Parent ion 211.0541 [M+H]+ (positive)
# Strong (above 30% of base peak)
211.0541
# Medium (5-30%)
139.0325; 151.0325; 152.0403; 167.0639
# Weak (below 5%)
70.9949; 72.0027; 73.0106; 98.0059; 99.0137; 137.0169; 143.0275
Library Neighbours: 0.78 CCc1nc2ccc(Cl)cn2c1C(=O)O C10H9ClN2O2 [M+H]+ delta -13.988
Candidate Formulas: C9H7F5 (+0.2 ppm), C9H10N2O2S (+2.5 ppm), C8H12ClFO3 (+4.4 ppm); 6 CHNOPSFCl formulas within 5 ppm
Formula: C9H10N2O2S
Fragments: 167.0639 C8H11N2S+; 152.0403 C7H8N2S+; 151.0325 C7H7N2S+; 139.0325 C6H7N2S+; 137.0169 C6H5N2S+
Groups: carboxylic acid, imidazole, thiazole
Smiles: n1c(CC)c(C(=O)O)n2cc(C)sc12
Instrument: Orbitrap ID-X, MSn scans merged into one pseudo-MS2
Collision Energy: merged NCE 20/40/45/60
